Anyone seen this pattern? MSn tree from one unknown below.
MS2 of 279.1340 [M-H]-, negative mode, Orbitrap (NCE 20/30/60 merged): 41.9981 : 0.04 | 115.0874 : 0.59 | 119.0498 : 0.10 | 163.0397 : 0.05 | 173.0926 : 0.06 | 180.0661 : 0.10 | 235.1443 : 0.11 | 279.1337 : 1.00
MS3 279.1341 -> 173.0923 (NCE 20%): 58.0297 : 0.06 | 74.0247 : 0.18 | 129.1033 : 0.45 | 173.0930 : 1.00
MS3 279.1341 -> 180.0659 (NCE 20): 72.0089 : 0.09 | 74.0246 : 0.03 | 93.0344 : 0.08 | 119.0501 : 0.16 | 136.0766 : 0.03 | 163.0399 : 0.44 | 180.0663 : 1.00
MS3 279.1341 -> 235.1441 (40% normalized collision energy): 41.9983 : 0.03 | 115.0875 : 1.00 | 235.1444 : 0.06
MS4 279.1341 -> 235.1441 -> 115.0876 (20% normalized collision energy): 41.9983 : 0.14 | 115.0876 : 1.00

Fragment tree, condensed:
C14H19N2O4- -(C7H6O)-> C7H13N2O3-
C14H19N2O4- -(C5H9NO)-> C9H10NO3-
C14H19N2O4- -(CO2)-> C13H19N2O2- -(C8H8O)-> C5H11N2O-
Question: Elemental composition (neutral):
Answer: C14H20N2O4
Question: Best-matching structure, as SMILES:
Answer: CC(C)C(N)C(=O)NC(Cc1ccc(O)cc1)C(=O)O
Question: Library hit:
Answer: Val-Tyr
